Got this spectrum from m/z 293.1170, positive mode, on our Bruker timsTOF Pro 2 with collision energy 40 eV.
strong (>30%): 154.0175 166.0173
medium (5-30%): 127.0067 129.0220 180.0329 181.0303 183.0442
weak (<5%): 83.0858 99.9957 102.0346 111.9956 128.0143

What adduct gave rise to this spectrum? [M+H]+. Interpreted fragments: 183.0442 C7H8ClN4+, 166.0173 C7H5ClN3+, 154.0175 C6H5ClN3+, 83.0858 C6H11+. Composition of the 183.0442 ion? C7H8ClN4+. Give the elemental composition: C14H17ClN4O. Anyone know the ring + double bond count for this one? 8. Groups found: amide; pyridine; aryl chloride. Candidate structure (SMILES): CC(=C)CC(C)C(=O)NCc1nnc2c(Cl)cccn12.
